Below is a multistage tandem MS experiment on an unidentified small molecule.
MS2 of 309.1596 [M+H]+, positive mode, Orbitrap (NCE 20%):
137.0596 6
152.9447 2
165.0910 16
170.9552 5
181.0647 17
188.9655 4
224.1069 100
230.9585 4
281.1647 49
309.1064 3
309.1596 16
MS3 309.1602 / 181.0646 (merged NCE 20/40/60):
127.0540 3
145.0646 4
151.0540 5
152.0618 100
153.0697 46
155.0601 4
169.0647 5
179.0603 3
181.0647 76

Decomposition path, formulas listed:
C19H21N2O2+, minus C6H12N2O gives C13H9O+
{"formula": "C19H20N2O2", "smiles": "CCC1C(=O)NCCN1C(=O)c1ccc(-c2ccccc2)cc1"}
